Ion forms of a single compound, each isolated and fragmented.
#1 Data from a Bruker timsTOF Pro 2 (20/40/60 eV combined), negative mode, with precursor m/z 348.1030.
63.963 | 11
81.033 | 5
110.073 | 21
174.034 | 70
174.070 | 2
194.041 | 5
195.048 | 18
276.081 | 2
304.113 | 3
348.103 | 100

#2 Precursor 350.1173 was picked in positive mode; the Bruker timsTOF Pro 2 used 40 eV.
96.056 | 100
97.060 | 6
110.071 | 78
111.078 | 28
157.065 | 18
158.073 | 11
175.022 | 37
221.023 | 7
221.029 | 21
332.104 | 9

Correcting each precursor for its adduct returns 349.1103 from 348.1030 as [M-H]-; 349.1100 from 350.1173 as [M+H]+.
1. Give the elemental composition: C16H19N3O4S
2. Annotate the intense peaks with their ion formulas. from the [M-H]- precursor, 195.048 C10H11O2S-; 174.034 C5H8N3O2S-; 110.073 C5H8N3-; 63.963 O2S-
3. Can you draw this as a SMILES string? c1(S(=O)(=O)Nc2cnn(CC)c2)cc(C(=O)O)cc2c1CCCC2
